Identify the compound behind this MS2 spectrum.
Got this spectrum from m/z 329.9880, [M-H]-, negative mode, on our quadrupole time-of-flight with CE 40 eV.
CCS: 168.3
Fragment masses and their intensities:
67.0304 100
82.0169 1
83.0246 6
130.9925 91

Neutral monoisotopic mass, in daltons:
330.9949
Note: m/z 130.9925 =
C3H3N2O2S-
Name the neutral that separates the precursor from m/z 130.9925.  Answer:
C9H7Cl2N
Chemical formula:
C12H11Cl2N3O2S
Structure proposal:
O=S(=O)(c1c[nH]cn1)N1CCc2cc(Cl)cc(Cl)c2C1
